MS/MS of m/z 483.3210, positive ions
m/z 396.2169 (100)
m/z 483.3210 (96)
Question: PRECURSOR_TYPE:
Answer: [M]+
Question: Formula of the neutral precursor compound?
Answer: C29H43N2O4+
Question: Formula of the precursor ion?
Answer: C29H43N2O4+
Question: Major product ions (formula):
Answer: 396.2169 C24H30NO4+
Question: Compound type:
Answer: Benzenoids > Benzene and substituted derivatives > Anilides
Question: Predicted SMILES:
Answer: CCCCCCCCOc1ccccc1C(=O)Nc1ccc(C(=O)OCC[N+](C)(CC)CC)cc1
Question: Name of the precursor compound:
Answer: Otilonium
Question: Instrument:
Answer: Orbitrap ID-X
Question: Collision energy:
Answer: 20% (normalized)
